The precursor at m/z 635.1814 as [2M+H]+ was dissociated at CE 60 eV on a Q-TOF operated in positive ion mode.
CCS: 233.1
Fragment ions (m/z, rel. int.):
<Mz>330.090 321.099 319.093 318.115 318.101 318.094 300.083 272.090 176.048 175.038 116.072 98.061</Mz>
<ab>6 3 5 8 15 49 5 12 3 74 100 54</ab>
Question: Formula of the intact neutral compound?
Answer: C14H14F3NO4
Question: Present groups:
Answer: carboxylic acid, amide, benzene ring, pyrrolidine, trifluoromethyl
Question: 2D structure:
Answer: O=C(O)C1CCN(C(=O)Cc2ccc(OC(F)(F)F)cc2)C1
